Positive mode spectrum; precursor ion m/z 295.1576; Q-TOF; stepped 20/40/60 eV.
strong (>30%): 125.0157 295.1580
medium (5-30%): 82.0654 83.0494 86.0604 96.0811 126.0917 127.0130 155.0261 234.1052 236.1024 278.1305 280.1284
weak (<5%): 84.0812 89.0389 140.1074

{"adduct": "[M+H]+", "neutral_mass": "294.1499", "formula": "C16H23ClN2O", "precursor_ion": "C16H24ClN2O+", "smiles": "NC(=O)CC1CCN(CCCc2ccc(Cl)cc2)CC1"}
